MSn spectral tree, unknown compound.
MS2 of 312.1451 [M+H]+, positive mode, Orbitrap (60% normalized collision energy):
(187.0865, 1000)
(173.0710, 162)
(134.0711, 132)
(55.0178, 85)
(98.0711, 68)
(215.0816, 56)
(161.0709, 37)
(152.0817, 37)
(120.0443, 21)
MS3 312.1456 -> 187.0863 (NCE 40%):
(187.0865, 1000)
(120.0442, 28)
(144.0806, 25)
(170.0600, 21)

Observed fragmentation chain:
C16H18N5O2+ -(C5H7N3O)-> C11H11N2O+
- Empirical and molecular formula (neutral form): C16H17N5O2
- Best-matching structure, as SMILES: Cn1cc(NC(=O)CCCc2nc(=O)c3ccccc3[nH]2)cn1
